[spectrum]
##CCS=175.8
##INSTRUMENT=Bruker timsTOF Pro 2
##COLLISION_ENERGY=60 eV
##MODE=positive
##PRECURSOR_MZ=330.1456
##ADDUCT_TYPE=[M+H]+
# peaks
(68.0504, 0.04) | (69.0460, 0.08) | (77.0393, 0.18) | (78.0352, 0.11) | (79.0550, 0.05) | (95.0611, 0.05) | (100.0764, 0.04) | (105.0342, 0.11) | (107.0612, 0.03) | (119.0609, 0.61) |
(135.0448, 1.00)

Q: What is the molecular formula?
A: C17H19N3O4
Q: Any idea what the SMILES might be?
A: COC1CC(c2ncc[nH]2)N(C(=O)Cc2ccc3c(c2)OCO3)C1
